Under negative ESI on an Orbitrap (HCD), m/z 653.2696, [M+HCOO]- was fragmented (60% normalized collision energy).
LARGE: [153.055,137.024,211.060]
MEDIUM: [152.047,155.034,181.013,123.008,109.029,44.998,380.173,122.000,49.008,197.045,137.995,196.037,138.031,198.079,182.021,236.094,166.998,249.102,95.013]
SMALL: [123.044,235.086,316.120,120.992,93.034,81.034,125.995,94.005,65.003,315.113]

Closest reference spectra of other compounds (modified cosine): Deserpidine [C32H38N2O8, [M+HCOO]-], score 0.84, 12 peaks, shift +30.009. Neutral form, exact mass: 608.2734. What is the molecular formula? C33H40N2O9. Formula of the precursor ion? C34H41N2O11-. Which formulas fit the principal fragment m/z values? 211.060 C10H11O5-, 155.034 C7H7O4-, 153.055 C8H9O3-, 152.047 C8H8O3-, 109.029 C6H5O2-. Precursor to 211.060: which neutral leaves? C24H30N2O6. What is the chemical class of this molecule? Alkaloids and derivatives > Yohimbine alkaloids. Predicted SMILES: COC(=O)C1C2CC3c4[nH]c5cc(OC)ccc5c4CCN3CC2CC(OC(=O)c2cc(OC)c(OC)c(OC)c2)C1OC. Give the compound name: reserpine.
